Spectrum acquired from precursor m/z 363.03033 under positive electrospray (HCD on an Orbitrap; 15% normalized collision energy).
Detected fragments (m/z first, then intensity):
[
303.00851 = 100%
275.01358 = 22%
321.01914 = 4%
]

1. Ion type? [M+H]+
2. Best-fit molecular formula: C17H12Cl2N2O3
3. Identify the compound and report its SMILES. CC(=O)OC1N=C(c2ccccc2Cl)c2cc(Cl)ccc2NC1=O
4. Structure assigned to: Lorazepam acetate
